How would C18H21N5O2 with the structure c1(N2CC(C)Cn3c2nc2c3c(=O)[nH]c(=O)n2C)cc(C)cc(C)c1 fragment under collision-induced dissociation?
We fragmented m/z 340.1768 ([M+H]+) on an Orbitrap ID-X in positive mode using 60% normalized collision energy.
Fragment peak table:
Product m/z	Abund	Annotation
70.0648	0.09	C4H8N+
119.0852	0.81	C9H11+
132.0805	0.07	C9H10N+
159.0915	0.13
201.1386	0.12
212.1059	0.07
213.1387	0.09
227.1293	0.20
269.1767	1.00
282.1480	0.24
297.1718	0.11
340.1774	0.09	C18H22N5O2+
